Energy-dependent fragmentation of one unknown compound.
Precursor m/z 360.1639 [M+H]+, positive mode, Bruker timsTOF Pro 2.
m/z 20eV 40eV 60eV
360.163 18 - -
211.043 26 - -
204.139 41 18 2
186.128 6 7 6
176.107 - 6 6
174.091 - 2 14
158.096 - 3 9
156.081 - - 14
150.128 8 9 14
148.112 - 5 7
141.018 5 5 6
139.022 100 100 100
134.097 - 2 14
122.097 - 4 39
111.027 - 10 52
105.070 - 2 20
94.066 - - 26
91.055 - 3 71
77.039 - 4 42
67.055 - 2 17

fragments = 211.043 C10H11O3S+; 204.139 C13H18NO+; 174.091 C11H12NO+; 156.081 C11H10N+; 150.128 C10H16N+; 139.022 C7H7OS+; 134.097 C9H12N+; 122.097 C8H12N+
formula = C20H25NO3S
smiles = CCc1cccc(CC)c1NC(=O)CCS(=O)(=O)c1ccc(C)cc1
